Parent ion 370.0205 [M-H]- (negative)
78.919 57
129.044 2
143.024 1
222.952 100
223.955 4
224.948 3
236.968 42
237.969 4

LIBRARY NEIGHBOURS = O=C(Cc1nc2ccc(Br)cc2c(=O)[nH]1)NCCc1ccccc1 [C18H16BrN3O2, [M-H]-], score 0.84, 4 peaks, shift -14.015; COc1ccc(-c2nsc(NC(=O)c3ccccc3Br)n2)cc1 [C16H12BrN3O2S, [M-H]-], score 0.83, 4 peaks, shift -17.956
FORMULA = C17H14BrN3O2
SMILES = Cc1ccccc1NC(=O)Cn1cnc2ccc(Br)cc2c1=O
NAME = 2-(6-bromo-4-oxo-3,4-dihydroquinazolin-3-yl)-N-(2-methylphenyl)acetamide
INSTRUMENT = Bruker timsTOF Pro 2
COLLISION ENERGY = 40 eV
CCS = 180.4
